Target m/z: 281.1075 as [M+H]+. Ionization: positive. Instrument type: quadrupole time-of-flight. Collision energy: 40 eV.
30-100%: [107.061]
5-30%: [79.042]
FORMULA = C12H16N4O2S
SMILES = CC(C)n1cc(S(=O)(=O)N(C)c2cccnc2)cn1
